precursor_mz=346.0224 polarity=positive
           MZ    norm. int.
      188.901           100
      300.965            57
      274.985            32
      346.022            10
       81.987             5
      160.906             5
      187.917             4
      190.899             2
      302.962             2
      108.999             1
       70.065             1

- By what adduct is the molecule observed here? [M+H]+
- Deduce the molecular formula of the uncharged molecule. C12H16BrN3O2S
- Losses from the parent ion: C2H7N (dimethylamine or ethylamine) to 300.965
- Enter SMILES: CCNC(=O)N1CCC(NC(=O)c2cscc2Br)C1
- MS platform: Bruker timsTOF Pro 2
- Which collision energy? stepped 20/40/60 eV
- Collision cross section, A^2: 168.0
